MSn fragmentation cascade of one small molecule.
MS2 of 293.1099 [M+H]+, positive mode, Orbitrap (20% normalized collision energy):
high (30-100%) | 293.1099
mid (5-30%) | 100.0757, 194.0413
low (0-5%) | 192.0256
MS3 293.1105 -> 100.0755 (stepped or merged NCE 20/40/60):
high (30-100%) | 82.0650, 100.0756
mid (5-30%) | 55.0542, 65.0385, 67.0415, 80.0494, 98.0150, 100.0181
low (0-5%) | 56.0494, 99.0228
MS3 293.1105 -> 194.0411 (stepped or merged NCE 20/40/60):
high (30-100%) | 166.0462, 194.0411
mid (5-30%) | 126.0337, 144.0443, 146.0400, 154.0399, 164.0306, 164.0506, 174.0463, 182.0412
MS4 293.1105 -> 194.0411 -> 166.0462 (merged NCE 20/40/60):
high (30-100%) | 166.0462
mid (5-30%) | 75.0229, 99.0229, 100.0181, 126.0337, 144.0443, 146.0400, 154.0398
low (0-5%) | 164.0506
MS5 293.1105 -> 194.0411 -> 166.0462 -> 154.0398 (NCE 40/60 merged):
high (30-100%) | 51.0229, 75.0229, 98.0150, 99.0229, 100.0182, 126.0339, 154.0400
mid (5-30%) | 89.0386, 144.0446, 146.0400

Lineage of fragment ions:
C15H15F2N2O2+ -(C10H5F2NO)-> C5H10NO+
C15H15F2N2O2+ -(C5H9NO)-> C10H6F2NO+ -(CO)-> C9H6F2N+
1. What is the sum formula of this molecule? C15H14F2N2O2
2. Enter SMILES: O=C(c1cnc2c(F)ccc(F)c2c1)N1CCCC(O)C1
